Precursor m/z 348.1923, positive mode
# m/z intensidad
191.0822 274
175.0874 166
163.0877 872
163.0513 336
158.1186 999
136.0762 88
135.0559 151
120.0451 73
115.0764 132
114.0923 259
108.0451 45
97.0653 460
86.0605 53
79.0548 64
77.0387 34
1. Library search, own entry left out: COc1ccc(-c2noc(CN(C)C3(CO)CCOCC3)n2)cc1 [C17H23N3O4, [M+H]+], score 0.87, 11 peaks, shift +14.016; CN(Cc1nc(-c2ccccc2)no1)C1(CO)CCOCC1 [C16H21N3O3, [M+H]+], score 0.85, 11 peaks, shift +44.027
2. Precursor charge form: [M+H]+
3. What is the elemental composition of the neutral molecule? C18H25N3O4
4. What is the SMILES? CCOc1ccc(-c2noc(CN(C)C3(CO)CCOCC3)n2)cc1
5. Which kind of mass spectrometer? Bruker timsTOF Pro 2
6. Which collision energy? 40 eV
7. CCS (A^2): 192.4
